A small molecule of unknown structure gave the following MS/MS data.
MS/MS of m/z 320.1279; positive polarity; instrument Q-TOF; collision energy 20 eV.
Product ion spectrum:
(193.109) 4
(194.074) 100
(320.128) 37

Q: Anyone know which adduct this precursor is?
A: [M+H]+
Q: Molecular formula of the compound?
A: C15H18ClN5O
Q: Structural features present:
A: amide; aniline nitrogen; benzene ring; piperidine; aryl chloride
Q: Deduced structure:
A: Cc1n[nH]nc1C(=O)NC1CCCN(c2ccccc2Cl)C1
